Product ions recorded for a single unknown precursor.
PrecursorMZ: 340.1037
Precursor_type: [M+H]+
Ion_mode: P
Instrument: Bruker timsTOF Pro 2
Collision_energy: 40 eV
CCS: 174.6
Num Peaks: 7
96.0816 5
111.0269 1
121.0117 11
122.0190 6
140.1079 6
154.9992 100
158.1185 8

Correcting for [M+H]+, the parent compound comes out at 340.1037 - 1.0073 = 339.0964 Da.
The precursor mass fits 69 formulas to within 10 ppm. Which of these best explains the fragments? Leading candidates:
C12H18FNO9 -0.4 ppm, 100%
C16H21NO3S2 +0.4 ppm, 100%
C15H17NO8 +3.0 ppm, 100%
Fragment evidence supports C16H21NO3S2 and C15H17NO8 equally; accepted formula C16H21NO3S2 at +0.4 ppm with RDBE 7.
Given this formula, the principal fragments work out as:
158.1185 C8H16NO2+, loss of C8H6OS2
154.9992 C7H7S2+, loss of C9H15NO3
140.1079 C8H14NO+, loss of C8H8O2S2
122.0190 C7H6S+, loss of C9H16NO3S
121.0117 C7H5S+, loss of C9H17NO3S
96.0816 C6H10N+, loss of C10H12O3S2
Explained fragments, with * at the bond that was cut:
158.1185 *N1CCCC(CCC(=O)O)C1
154.9992 *C1SCCc2sccc21
96.0816 *CC1CCCN(*)C1
Pretty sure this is O=C(O)CCC1CCCN(C(=O)C2SCCc3sccc32)C1 - formula checks out as C16H21NO3S2.
